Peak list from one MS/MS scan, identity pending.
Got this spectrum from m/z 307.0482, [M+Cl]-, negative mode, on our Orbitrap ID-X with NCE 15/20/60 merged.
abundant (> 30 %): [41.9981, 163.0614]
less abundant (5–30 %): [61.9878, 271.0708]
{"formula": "C9H13ClN6O2", "name": "Nimustine", "smiles": "Cc1ncc(CNC(=O)N(CCCl)N=O)c(N)n1"}
